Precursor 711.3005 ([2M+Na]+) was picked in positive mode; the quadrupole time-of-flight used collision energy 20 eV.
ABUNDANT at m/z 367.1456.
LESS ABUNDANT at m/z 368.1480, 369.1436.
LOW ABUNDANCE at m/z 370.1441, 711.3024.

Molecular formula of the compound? C19H24N2O2S.
